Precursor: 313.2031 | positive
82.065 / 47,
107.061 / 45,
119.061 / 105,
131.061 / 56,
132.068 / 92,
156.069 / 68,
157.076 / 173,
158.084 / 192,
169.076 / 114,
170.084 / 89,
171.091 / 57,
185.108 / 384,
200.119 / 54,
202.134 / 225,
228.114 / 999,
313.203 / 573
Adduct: [M+H]+. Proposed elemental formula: C18H24N4O. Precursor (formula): C18H25N4O+. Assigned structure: O=C(NCC1CCC1)N1CCC(c2nc3ccccc3[nH]2)CC1. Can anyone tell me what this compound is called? 4-(1H-1,3-benzodiazol-2-yl)-N-(cyclobutylmethyl)piperidine-1-carboxamide. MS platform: Bruker timsTOF Pro 2. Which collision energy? 20/40/60 eV combined. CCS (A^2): 177.2.
